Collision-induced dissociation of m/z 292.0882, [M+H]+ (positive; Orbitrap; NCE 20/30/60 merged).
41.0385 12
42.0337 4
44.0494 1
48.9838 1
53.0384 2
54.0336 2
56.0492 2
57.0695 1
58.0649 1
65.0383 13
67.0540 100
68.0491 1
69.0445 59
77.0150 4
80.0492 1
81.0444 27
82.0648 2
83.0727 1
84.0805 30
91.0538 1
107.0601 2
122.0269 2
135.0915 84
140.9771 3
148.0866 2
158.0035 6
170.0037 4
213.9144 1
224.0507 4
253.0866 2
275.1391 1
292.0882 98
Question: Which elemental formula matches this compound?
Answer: C11H18ClN3O2S
Question: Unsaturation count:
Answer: 4
Question: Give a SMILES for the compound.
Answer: c1cnn(CC2CC(NS(=O)(=O)CCCCl)C2)c1
